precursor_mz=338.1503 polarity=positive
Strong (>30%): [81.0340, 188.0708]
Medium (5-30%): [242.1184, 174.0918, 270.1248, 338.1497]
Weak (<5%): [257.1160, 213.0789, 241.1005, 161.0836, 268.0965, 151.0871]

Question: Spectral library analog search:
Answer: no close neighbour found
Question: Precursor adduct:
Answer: [M+H]+
Question: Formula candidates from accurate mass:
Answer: C19H19N3O3 (+1.1 ppm), C11H20F5N3O3 (+1.6 ppm), C9H17F6N7 (-5.8 ppm), C7H16F5N9O (+9.6 ppm); 50 CHNOPSFCl formulas within 10 ppm
Question: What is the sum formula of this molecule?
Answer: C19H19N3O3
Question: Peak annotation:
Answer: 270.1248 C15H16N3O2+, 188.0708 C11H10NO2+, 81.0340 C5H5O+
Question: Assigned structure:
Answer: CCOc1ccc2cc(C(=O)N(CCC#N)Cc3ccco3)[nH]c2c1
Question: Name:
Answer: N-(2-cyanoethyl)-6-ethoxy-N-[(furan-2-yl)methyl]-1H-indole-2-carboxamide
Question: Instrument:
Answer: Bruker timsTOF Pro 2
Question: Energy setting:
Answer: 20 eV
Question: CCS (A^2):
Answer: 182.1
